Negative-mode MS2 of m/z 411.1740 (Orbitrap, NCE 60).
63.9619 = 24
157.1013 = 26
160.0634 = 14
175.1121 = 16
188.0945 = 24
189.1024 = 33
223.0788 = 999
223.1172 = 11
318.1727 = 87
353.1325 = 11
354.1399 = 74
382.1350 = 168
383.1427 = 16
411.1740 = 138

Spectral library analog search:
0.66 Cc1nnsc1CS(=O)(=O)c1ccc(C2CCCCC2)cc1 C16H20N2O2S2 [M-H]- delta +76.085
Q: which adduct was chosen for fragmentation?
[M-H]-
Formula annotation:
C23H28N2O3S
Identify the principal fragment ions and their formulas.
382.1350 C21H22N2O3S-; 354.1399 C20H22N2O2S-; 223.0788 C12H15O2S-; 189.1024 C11H13N2O-
Name:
4-CYCLOHEXYL-N-(1-ETHYL-2-OXO-1,2,3,4-TETRAHYDROQUINOLIN-6-YL)BENZENE-1-SULFONAMIDE
Give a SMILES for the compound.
CCN1C(=O)CCc2cc(NS(=O)(=O)c3ccc(C4CCCCC4)cc3)ccc21
